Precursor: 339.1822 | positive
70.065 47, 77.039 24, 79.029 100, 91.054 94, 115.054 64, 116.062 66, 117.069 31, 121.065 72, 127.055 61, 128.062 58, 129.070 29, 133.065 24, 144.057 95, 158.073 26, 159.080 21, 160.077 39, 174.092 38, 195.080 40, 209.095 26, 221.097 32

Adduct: [M+H]+
Formula: C19H22N4O2
Fragments: 144.057 C8H6N3+; 121.065 C8H9O+; 116.062 C9H8+; 91.054 C7H7+; 79.029 C4H3N2+
Diagnostic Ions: 91.054 = benzyl/tropylium, 70.065 = pyrrolinium (proline/pyrrolidine immonium)
Groups: amide, methoxy, tertiary amine, benzene ring, pyrrolidine
Smiles: COc1cccc(C2C(NC(=O)c3cnccn3)CCN2C2CC2)c1
Instrument: Bruker timsTOF Pro 2
Collision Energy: 60 eV
Ccs: 184.4
